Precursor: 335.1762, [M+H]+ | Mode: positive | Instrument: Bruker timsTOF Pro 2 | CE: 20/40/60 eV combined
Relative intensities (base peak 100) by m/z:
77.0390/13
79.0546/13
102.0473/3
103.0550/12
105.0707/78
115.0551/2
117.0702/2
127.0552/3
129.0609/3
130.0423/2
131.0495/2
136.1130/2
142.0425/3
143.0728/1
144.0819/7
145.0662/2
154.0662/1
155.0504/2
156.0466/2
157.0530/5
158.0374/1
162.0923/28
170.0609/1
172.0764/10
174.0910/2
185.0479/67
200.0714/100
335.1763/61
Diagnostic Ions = 77.0390 = phenyl
Formula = C21H22N2O2
Smiles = COc1ccccc1-c1c[nH]cc1C(=O)N(C)CCc1ccccc1
Name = 4-(2-methoxyphenyl)-N-methyl-N-(2-phenylethyl)-1H-pyrrole-3-carboxamide
